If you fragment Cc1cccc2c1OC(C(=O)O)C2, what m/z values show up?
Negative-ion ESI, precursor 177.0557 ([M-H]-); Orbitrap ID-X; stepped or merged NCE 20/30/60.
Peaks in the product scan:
# strong (> 30 %)
133.0653 [C9H9O-]
# medium (5–30 %)
148.0525 [C9H8O2-], 149.0603 [C9H9O2-], 177.0553 [C10H9O3-]
# weak (≤ 5 %)
132.0574 [C9H8O-]
